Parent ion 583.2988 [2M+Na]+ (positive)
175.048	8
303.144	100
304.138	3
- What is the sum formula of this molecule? C13H20N4O3
- Which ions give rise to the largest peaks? 175.048 C7H8N2NaO2+
- Substructure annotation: amide; tertiary amine; piperidine
- Identity: 1-{2-[(5-methyl-1,2-oxazol-3-yl)carbamoyl]ethyl}piperidine-2-carboxamide
- What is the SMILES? Cc1cc(NC(=O)CCN2CCCCC2C(N)=O)no1
- Instrument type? Bruker timsTOF Pro 2
- Energy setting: stepped 20/40/60 eV
- CCS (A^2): 250.2
